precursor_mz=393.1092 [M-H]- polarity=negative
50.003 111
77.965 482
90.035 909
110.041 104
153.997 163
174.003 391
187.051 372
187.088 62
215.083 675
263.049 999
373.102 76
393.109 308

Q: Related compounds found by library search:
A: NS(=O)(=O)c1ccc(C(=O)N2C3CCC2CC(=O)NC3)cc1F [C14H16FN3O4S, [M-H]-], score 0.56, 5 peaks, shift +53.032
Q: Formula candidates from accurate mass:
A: C12H20FN6O6P (-0.3 ppm), C19H20F2N2O3S (+0.5 ppm), C13H22N4O8S (+1.6 ppm), C22H19FN2O2S (+3.4 ppm), C16H19ClF4N4O (-4.8 ppm); 91 CHNOPSFCl formulas within 5 ppm
Q: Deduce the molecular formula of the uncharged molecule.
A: C19H20F2N2O3S
Q: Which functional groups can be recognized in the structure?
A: amide; sulfonamide; benzene ring; piperidine; aryl fluoride
Q: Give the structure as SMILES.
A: NS(=O)(=O)c1cc(C(=O)N2CCCCC2Cc2ccc(F)cc2)ccc1F
Q: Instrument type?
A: Orbitrap ID-X, MSn scans merged into one pseudo-MS2
Q: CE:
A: merged NCE 20/40/45/60
